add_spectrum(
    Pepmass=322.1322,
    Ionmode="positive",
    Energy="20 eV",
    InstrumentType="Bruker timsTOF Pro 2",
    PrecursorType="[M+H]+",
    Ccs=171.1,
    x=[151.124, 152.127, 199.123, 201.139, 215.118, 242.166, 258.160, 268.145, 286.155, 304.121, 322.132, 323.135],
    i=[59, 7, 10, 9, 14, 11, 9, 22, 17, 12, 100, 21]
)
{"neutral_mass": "321.1244", "formula": "C16H20ClN3O2", "fragments": "304.121 C16H19ClN3O+; 286.155 C16H20N3O2+; 268.145 C16H18N3O+; 258.160 C15H20N3O+; 242.166 C15H20N3+; 215.118 C13H15N2O+; 199.123 C13H15N2+; 151.124 C9H15N2+", "smiles": "CCNc1cc(C)ccc1NC(=O)CCc1c(C)noc1Cl"}
